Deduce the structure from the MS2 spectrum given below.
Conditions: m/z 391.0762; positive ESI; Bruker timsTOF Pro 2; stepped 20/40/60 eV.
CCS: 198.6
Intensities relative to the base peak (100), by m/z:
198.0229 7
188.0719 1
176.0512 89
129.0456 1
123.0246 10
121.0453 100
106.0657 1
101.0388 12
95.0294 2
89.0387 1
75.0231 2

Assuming [M+H]+, what neutral mass results? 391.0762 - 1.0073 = 390.0689 Da.
Elemental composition C18H15FN2O5S (+0.9 ppm, RDBE 12), picked from 214 formulas within 10 ppm.
Proposed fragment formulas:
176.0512 C10H7FNO+, loss of C8H9NO4S
101.0388 C8H5+, loss of C10H11FN2O5S
These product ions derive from Cc1ccc(S(N)(=O)=O)cc1C(=O)OCc1ncc(-c2ccc(F)cc2)o1, molecular formula C18H15FN2O5S.
